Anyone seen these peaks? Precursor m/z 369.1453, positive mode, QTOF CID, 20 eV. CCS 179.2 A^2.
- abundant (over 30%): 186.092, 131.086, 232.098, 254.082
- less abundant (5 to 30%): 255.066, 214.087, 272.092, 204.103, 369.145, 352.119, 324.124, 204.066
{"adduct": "[M+H]+", "formula": "C20H20N2O5", "smiles": "O(Cc1cccc(C(=O)N(CC(=O)O)C2CC2)c1)c1ccccc1C(N)=O"}
